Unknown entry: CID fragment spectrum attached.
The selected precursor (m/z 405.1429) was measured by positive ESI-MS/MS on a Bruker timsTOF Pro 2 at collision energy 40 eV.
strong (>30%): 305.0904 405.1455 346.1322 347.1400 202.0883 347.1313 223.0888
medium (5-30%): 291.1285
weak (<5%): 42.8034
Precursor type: [M+Na]+. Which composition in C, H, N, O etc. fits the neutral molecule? C21H22N2O5. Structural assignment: Cc1ccc(N2CCCC2=O)c(C(=O)NCc2cccc(OCC(=O)O)c2)c1.
